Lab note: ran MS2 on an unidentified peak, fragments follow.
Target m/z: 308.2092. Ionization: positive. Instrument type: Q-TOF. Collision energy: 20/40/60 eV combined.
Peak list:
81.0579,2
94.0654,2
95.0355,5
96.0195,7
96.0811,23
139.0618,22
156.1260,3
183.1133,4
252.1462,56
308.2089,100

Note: [M+H]+ assumed; M = 308.2092 - 1.0073 = 307.2019 Da.
Considering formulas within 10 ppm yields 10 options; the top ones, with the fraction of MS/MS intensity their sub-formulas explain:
C13H30N3O3P -1.8 ppm, 90%
C15H25N5O2 +3.6 ppm, 100%
C10H26ClN9 +6.4 ppm, 94%
C10H23F2N9 -8.2 ppm, 70%
Consensus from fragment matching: C15H25N5O2 (+3.6 ppm error, RDBE 6).
How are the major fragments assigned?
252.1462 C11H18N5O2+, loss of butene (C4H8)
183.1133 C9H15N2O2+, loss of C6H11N3
139.0618 C5H7N4O+, loss of C10H19NO
96.0811 C6H10N+, loss of C9H16N4O2
96.0195 C3H2N3O+, loss of C12H24N2O
95.0355 C3H3N4+, loss of C12H23NO2
The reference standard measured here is 1-tert-butyl-3-{6-methyl-octahydro-2H-pyrido[4,3-b][1,4]oxazine-4-carbonyl}-1H-1,2,4-triazole, C15H25N5O2, CN1CCC2OCCN(C(=O)c3ncn(C(C)(C)C)n3)C2C1.
